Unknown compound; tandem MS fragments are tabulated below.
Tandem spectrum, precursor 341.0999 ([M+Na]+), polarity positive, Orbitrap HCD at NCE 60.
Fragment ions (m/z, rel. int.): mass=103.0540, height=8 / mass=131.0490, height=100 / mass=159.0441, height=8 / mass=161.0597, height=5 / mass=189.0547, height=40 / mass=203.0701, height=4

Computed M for [M+Na]+: 341.0999 - 22.9892 = 318.1107
Against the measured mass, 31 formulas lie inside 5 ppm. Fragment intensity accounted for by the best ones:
C17H18O6 +1.1 ppm, 100%
C18H14N4O2 -3.1 ppm, 100%
C9H16FN8O2P -3.5 ppm, 100%
C10H16ClFN8O -4.0 ppm, 100%
Equal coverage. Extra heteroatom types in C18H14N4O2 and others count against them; C17H18O6 stands (+1.1 ppm, RDBE 9).
So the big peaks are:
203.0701 C12H11O3+, loss of C5H7NaO3
189.0547 C11H9O3+, loss of C6H9NaO3
161.0597 C10H9O2+, loss of C7H9NaO4
159.0441 C10H7O2+, loss of C7H11NaO4
131.0490 C9H7O+, loss of C8H11NaO5
103.0540 C8H7+, loss of C9H11NaO6
Substructure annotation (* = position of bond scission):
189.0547 *C(*)c1c(OC)ccc2ccc(=O)oc12
Origin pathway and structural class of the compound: Shikimates and Phenylpropanoids / Coumarins / Simple coumarins
Answer: Hainanmurpanin; C17H18O6; COc1ccc2ccc(=O)oc2c1C(OC(C)=O)C(=O)C(C)C
